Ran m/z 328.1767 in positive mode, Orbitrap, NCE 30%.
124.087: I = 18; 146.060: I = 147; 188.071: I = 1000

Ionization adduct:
[M+H]+
Which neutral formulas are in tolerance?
C17H21N5O2 (-0.3 ppm), C9H23ClFN9O (-1.2 ppm), C14H25ClF3N3 (+1.6 ppm), C12H22ClN9 (+2.3 ppm), C11H27Cl2N7 (-3.3 ppm); 14 CHNOPSFCl formulas within 5 ppm
What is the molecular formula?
C17H21N5O2
Product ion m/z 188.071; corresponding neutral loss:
C6H12N4
What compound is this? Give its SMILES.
CCc1nc(C(C)NC(=O)c2ccc3c(c2)CCN3C(C)=O)n[nH]1
Compound:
1-acetyl-N-[1-(5-ethyl-1H-1,2,4-triazol-3-yl)ethyl]-2,3-dihydro-1H-indole-5-carboxamide
